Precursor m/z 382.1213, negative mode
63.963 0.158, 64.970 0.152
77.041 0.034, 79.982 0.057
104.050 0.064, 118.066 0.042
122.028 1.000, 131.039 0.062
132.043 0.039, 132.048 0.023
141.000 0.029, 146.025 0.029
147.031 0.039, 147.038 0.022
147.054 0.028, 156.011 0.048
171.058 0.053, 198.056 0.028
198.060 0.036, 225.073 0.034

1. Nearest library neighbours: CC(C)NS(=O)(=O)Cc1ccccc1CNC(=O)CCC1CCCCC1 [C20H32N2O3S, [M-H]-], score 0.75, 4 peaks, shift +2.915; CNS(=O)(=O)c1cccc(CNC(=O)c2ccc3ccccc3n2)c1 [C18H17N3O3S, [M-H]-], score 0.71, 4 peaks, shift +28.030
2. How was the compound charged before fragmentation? [M-H]-
3. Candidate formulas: C18H20F3N3OS (+1.7 ppm), C20H21N3O3S (-4.7 ppm), C16H14FN9O2 (+8.2 ppm); 120 CHNOPSFCl formulas within 10 ppm
4. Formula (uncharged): C20H21N3O3S
5. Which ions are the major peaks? 122.028 C3H8NO2S-, 64.970 HO2S-, 63.963 O2S-
6. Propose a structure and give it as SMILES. c1(C(=O)NCc2cccc(S(=O)(=O)NC(C)C)c2)ccc2ccccc2n1
7. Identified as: N-({3-[(propan-2-yl)sulfamoyl]phenyl}methyl)quinoline-2-carboxamide
8. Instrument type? Bruker timsTOF Pro 2
9. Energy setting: 60 eV
10. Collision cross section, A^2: 198.4
